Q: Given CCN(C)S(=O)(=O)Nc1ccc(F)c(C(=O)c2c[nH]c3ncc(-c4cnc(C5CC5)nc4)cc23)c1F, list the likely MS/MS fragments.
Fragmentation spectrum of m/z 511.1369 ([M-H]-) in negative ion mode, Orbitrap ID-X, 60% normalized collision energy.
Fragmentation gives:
107.017 32 C3H7O2S-
126.016 100 C6H2F2N-
127.023 52
235.098 11
313.088 9
320.093 36
335.073 17
340.099 13
341.106 14
342.090 9
348.072 14
362.096 15
368.094 27
369.102 32
388.100 81
389.108 44
